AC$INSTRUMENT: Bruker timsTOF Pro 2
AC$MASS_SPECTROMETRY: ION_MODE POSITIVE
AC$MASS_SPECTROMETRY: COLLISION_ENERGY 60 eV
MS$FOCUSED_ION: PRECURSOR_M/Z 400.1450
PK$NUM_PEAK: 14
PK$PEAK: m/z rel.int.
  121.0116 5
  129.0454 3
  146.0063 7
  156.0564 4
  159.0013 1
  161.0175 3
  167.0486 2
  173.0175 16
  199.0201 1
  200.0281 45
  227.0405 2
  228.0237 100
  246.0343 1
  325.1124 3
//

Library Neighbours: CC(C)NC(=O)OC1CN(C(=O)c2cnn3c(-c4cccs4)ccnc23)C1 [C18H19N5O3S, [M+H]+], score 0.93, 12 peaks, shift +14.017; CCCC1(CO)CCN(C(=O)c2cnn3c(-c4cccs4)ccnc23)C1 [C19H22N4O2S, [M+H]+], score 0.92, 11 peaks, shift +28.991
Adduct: [M+H]+
Formula: C19H21N5O3S
Smiles: CNC(=O)OCC1CCCCN1C(=O)c1cnn2c(-c3cccs3)ccnc12
